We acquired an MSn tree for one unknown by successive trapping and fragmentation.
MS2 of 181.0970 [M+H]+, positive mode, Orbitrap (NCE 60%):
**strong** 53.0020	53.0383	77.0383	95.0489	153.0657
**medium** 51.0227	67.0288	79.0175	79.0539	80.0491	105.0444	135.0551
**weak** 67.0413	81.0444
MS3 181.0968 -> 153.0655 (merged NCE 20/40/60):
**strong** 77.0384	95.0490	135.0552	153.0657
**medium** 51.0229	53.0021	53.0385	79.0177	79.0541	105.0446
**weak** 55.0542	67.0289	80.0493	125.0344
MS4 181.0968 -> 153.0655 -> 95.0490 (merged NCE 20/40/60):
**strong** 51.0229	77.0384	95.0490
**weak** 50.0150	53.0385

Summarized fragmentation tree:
C9H13N2O2+ -(C2H4)-> C7H9N2O2+ -(CH2N2O)-> C6H7O+
Formula: C9H12N2O2
Can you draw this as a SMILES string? c1(C(=O)O)cc(C2CC2)nn1CC
Putative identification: 3-cyclopropyl-1-ethyl-1H-pyrazole-5-carboxylic acid
